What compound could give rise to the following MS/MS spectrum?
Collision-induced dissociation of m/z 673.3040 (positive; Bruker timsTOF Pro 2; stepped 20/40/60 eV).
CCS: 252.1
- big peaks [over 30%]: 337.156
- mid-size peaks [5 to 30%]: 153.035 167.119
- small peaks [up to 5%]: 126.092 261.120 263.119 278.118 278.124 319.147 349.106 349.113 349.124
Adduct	[2M+H]+
Precursor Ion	C34H43F2N4O8+
Fragments	337.156 C17H22FN2O4+; 153.035 C8H6FO2+
Formula	C17H21FN2O4
Rdbe	8
Smiles	CNC(=O)C12CCOCC1CN(C(=O)c1ccc(CO)c(F)c1)C2
Name	(3aR,7aR)-2-[3-fluoro-4-(hydroxymethyl)benzoyl]-N-methyl-octahydropyrano[3,4-c]pyrrole-7a-carboxamide
